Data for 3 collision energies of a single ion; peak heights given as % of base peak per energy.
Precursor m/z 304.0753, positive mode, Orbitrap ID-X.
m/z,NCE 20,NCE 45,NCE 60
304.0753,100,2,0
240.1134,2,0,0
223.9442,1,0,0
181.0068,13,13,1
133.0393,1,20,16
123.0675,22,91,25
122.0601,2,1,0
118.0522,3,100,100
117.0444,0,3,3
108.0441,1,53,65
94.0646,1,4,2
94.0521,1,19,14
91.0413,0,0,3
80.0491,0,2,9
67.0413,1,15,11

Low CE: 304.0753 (C14H14N3O3S+) most intense. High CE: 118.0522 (C7H6N2+) most intense.
Question: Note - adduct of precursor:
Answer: [M+H]+
Question: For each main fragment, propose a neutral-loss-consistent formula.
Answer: 181.0068 C7H5N2O2S+; 123.0675 C7H9NO+; 118.0522 C7H6N2+; 108.0441 C6H6NO+
Question: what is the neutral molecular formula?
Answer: C14H13N3O3S
Question: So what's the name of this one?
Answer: N-(2-methoxyphenyl)-1H-pyrrolo[2,3-b]pyridine-3-sulfonamide
Question: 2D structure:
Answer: COc1ccccc1NS(=O)(=O)c1c[nH]c2ncccc12
